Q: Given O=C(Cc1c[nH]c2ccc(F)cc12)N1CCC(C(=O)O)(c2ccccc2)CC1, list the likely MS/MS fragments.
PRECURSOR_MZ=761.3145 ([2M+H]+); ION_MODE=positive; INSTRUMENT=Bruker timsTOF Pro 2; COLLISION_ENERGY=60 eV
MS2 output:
strong (>30%): 160.1131 206.1177 [C12H16NO2+] 335.1557 [C21H20FN2O+] 381.1606 [C22H22FN2O3+]
medium (5-30%): 188.1054 [C12H14NO+]
weak (<5%): 143.0848 [C11H11+] 175.0760 204.1022 [C12H14NO2+]
